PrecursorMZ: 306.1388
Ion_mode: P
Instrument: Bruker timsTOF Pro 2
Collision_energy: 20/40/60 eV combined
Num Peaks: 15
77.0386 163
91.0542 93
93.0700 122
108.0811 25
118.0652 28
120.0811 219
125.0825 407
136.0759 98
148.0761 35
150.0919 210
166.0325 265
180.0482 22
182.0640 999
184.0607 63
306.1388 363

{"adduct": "[M+H]+", "candidate_formulas": "C14H19N5OS (+1.6 ppm), C11H17F6N3 (-3.7 ppm), C8H22Cl2FN7 (+5.7 ppm), C9H19F4N5S (+5.9 ppm); 27 CHNOPSFCl formulas within 10 ppm", "formula": "C14H19N5OS", "fragments": "182.0640 C9H12NOS+, 166.0325 C8H8NOS+, 125.0825 C5H9N4+", "groups": "methoxy; thioether; pyridine", "smiles": "C=CCn1c(N)nnc1SCc1ncc(C)c(OC)c1C"}
